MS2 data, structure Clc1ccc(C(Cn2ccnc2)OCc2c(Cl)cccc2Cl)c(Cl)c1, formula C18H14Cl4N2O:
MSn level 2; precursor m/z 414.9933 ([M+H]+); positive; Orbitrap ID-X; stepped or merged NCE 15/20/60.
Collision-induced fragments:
high, 30-100%: 158.9764 [C7H5Cl2+] | mid, 5-30%: 69.0446 [C3H5N2+], 119.0856, 414.9939 [C18H15Cl4N2O+] | low, 0-5%: 122.9996 [C7H4Cl+], 227.0142 [C10H9Cl2N2+]
